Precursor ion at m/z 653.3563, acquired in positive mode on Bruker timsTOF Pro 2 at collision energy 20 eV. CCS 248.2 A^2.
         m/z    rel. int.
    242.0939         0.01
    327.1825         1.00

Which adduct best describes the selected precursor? [2M+H]+
Neutral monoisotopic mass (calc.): 326.1743
Neutral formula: C18H22N4O2
Assigned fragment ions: 327.1825 C18H23N4O2+
Structural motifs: amide, benzene ring, piperidine, pyrazole
What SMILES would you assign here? Cc1ccc(NC(=O)c2cn[nH]c2C)cc1C(=O)N1CCCCC1
Compound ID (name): 5-methyl-N-[4-methyl-3-(piperidine-1-carbonyl)phenyl]-1H-pyrazole-4-carboxamide
